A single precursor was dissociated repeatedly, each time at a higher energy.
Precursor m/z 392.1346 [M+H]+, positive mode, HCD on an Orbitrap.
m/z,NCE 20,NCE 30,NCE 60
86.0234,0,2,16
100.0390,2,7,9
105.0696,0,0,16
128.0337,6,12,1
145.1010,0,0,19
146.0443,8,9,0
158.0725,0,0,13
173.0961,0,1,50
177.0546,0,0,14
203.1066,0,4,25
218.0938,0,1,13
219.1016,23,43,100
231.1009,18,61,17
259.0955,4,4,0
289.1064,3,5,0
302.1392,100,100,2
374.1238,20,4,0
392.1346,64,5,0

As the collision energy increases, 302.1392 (C17H20NO4+) gives way to 219.1016 (C13H15O3+) as the dominant ion.
- Give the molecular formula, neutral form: C19H21NO8
- What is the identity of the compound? EiM07-16913
- In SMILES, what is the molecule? CCCc1cc(=O)oc2c(C)c(OCC(=O)NC(CC(=O)O)C(=O)O)ccc12
